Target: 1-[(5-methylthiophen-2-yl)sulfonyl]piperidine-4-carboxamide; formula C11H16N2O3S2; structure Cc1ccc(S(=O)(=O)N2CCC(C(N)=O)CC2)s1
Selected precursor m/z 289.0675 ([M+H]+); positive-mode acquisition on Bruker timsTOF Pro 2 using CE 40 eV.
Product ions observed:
82.065;0.099 "C5H8N+"
84.081;0.042 "C5H10N+"
85.011;0.121 "C4H5S+"
97.011;0.252 "C5H5S+"
111.092;0.030 "C6H11N2+"
113.006;0.548
115.002;0.034
160.973;1.000 "C5H5O2S2+"
162.969;0.114
163.054;0.029 "C5H11N2O2S+"
189.998;0.028 "C6H8NO2S2+"
CCS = 157.7
